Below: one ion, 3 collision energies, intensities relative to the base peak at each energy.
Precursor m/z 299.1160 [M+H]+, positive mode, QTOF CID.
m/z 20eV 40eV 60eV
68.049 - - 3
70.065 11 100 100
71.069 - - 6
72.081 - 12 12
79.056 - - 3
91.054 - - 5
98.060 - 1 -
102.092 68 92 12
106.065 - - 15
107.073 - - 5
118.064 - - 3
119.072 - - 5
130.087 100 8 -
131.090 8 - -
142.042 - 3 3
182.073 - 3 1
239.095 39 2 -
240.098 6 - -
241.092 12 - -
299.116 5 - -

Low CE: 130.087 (C6H12NO2+) most intense. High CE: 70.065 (C4H8N+) most intense.
FRAGMENTS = 239.095 C12H16ClN2O+, 130.087 C6H12NO2+, 106.065 C7H8N+, 102.092 C5H12NO+, 72.081 C4H10N+, 70.065 C4H8N+
FORMULA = C14H19ClN2O3
SMILES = CCC(NCC(=O)Nc1ccc(C)cc1Cl)C(=O)OC
